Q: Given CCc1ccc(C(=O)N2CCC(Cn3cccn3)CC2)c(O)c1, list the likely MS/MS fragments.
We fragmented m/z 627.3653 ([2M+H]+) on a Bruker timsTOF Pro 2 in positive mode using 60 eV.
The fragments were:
Strong [> 30 %]:
98.0974, 149.0607, 166.1351
Ion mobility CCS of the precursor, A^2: 244.9
